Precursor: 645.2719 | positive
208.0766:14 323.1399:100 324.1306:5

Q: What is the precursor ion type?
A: [2M+H]+
Q: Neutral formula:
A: C16H19FN2O4
Q: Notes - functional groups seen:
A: carboxylic acid, amide, aniline nitrogen, benzene ring, morpholine, pyrrolidine, aryl fluoride
Q: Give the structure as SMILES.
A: O=C(O)C1CCCN1C(=O)c1ccc(N2CCOCC2)c(F)c1
Q: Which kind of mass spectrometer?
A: Bruker timsTOF Pro 2
Q: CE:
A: 20 eV
Q: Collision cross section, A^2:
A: 244.6
